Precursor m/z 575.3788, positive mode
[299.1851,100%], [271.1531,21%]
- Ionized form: [2M+Na]+
- Give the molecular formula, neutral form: C15H24N4O
- Main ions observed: 299.1851 C15H24N4NaO+, 271.1531 C13H20N4NaO+
- SMILES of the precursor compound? O=C(NCc1nncn1C1CC1)C1(CC(C)C)CCC1
- Which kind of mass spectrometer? Bruker timsTOF Pro 2
- CE: 60 eV
- CCS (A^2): 243.8
